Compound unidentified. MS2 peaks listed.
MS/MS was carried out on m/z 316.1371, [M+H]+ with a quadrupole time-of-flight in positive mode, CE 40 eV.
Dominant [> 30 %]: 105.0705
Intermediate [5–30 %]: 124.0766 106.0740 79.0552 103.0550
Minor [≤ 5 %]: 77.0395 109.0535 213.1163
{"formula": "C18H21NO2S", "smiles": "COc1ccccc1NC(=O)C(C)SCc1ccccc1C"}
